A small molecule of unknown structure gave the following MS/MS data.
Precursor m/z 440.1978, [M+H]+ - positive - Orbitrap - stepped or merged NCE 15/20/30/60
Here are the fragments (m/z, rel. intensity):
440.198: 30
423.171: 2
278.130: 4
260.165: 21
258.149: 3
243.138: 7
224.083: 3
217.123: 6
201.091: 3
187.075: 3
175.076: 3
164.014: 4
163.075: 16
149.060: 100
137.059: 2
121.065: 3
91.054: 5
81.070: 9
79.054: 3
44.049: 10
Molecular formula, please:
C24H26FN3O4
Annotated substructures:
amide; urea; benzene ring; aryl fluoride
SMILES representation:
CC1c2cc3c(cc2C2(CCCC2)CN1C(=O)Nc1ccc(F)c(C(N)=O)c1)OCCO3
